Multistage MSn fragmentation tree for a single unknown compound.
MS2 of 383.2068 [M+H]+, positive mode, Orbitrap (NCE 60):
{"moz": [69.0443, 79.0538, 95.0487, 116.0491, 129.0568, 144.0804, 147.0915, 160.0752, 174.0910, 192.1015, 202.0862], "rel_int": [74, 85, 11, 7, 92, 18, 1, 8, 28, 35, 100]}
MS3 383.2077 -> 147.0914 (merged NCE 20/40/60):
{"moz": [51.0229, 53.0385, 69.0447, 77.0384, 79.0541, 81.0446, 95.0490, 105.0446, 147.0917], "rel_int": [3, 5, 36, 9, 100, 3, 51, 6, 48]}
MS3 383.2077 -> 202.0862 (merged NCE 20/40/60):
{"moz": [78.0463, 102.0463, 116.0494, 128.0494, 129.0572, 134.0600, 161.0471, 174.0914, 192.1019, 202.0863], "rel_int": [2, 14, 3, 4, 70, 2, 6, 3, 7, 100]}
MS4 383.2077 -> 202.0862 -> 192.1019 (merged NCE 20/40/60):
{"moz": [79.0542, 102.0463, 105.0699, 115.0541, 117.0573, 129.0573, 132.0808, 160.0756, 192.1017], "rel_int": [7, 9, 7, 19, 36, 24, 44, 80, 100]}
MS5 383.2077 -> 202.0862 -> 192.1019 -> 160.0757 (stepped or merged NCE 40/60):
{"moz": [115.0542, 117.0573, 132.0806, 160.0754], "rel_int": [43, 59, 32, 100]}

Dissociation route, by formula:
C21H27N4O3+ -(C12H16N2O3)-> C9H11N2+
C21H27N4O3+ -(C9H15N3O)-> C12H12NO2+
Molecular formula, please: C21H26N4O3
Report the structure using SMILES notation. COCCn1ccc2c(C(=O)NC3CC(Cn4cccn4)CC3O)cccc21
